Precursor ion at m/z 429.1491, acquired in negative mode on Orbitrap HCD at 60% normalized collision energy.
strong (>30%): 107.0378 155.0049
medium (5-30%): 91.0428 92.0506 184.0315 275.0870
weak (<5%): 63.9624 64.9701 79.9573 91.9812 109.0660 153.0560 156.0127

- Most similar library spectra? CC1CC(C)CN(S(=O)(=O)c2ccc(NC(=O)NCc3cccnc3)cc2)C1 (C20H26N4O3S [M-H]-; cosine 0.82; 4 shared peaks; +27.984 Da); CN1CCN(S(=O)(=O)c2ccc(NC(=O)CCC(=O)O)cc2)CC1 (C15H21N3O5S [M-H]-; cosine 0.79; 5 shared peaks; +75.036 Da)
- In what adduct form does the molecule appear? [M-H]-
- Composition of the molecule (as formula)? C22H26N2O5S
- Calculated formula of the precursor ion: C22H25N2O5S-
- Structure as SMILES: CN(Cc1ccccc1)S(=O)(=O)c1ccc(NC(=O)C2CCCCC2C(=O)O)cc1
